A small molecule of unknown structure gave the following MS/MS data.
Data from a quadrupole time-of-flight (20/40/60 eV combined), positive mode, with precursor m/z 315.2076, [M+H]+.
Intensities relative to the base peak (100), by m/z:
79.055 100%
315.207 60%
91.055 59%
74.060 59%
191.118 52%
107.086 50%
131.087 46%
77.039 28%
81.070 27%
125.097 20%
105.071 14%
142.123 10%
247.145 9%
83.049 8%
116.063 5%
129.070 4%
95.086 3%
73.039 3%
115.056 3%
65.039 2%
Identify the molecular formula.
C19H26N2O2
Structure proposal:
C(=O)(NCc1ccc2c(c1)CCC2)NC1CCOC(C2CC2)C1
